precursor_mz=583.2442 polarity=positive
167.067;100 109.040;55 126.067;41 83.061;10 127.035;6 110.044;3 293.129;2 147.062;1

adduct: [2M+H]+
formula: C15H15F2N3O
fragments: 127.035 C7H5F2+, 109.040 C5H5N2O+, 83.061 C4H7N2+
smiles: Cn1cc(C(=O)NC2CCCc3c(F)cc(F)cc32)cn1
instrument: Bruker timsTOF Pro 2
collision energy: 60 eV
ccs: 235.1
